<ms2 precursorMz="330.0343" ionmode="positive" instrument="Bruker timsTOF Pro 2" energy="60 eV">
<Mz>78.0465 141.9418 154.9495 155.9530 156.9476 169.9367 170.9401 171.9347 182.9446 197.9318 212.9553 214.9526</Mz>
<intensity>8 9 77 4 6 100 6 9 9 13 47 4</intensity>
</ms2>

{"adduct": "[M+H]+", "formula": "C13H16BrNO4", "smiles": "CCN(CCC(=O)O)C(=O)c1ccc(Br)cc1OC"}
